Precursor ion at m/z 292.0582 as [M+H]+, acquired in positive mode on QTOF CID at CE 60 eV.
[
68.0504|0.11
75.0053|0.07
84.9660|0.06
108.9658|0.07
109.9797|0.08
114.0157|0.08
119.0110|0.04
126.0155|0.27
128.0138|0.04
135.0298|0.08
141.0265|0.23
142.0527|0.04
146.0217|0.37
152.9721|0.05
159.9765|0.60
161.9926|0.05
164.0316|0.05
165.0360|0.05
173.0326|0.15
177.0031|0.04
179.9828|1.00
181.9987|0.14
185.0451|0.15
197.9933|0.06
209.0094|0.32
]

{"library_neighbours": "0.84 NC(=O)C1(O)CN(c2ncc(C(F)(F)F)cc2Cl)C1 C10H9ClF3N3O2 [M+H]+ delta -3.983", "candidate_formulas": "C10H6FN7O3 (-2.4 ppm), C10H11F6NS (-2.5 ppm), C10H9ClF3N5 (+3.7 ppm), C8H19FNO3PS2 (-6.4 ppm); 52 CHNOPSFCl formulas within 10 ppm", "formula": "C10H9ClF3N5", "name": "3-chloro-N-[2-(1H-1,2,3-triazol-4-yl)ethyl]-5-(trifluoromethyl)pyridin-2-amine", "smiles": "FC(F)(F)c1cnc(NCCc2c[nH]nn2)c(Cl)c1"}
